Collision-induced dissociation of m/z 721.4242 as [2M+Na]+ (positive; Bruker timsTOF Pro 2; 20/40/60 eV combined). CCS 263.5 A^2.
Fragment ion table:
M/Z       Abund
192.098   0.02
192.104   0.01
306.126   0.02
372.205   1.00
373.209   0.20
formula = C19H28FN3O2
precursor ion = C38H56F2N6NaO4+
rdbe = 7
